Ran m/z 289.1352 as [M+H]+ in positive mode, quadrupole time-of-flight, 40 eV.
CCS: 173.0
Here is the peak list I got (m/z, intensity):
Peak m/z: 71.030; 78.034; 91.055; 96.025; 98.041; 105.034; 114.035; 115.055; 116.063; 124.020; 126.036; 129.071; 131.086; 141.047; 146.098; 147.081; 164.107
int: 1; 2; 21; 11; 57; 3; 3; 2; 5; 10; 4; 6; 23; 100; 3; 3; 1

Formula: C16H17FN2O2
Smiles: C(=O)(NC(CCCO)c1ccccc1)c1cncc(F)c1
